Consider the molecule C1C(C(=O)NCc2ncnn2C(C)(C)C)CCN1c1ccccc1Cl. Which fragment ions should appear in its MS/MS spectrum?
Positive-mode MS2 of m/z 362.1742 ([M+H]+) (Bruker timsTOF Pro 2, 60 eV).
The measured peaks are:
82.0408  0.07 (C3H4N3+), 99.0675  0.04 (C3H7N4+), 111.0004  0.24 (C6H4Cl+), 115.0547  0.02 (C9H7+), 117.0581  0.05 (C8H7N+), 130.0660  0.10 (C9H8N+), 138.0113  1.00 (C7H5ClN+), 140.0268  0.13 (C7H7ClN+), 143.0734  0.09 (C10H9N+), 144.0811  0.12 (C10H10N+), 145.0883  0.07 (C10H11N+), 164.0272  0.04 (C9H7ClN+), 178.0425  0.20 (C10H9ClN+), 180.0580  0.83 (C10H11ClN+), 190.0427  0.06 (C11H9ClN+), 206.0375  0.03 (C11H9ClNO+), 208.0530  0.03 (C11H11ClNO+)
